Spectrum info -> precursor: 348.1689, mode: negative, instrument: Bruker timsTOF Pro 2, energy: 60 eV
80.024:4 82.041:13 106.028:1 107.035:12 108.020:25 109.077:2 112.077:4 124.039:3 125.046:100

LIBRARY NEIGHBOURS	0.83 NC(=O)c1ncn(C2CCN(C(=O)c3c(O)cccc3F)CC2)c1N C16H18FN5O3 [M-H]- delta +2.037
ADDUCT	[M-H]-
FORMULA	C16H23N5O4
FRAGMENTS	125.046 C4H5N4O-, 112.077 C6H10NO-, 108.020 C4H2N3O-, 82.041 C3H4N3-, 80.024 C3H2N3-
GROUPS	carboxylic acid, amide, piperidine, imidazole
SMILES	CC1(C)CC1(C(=O)O)C(=O)N1CCC(n2cnc(C(N)=O)c2N)CC1
NAME	1-[4-(5-amino-4-carbamoyl-1H-imidazol-1-yl)piperidine-1-carbonyl]-2,2-dimethylcyclopropane-1-carboxylic acid
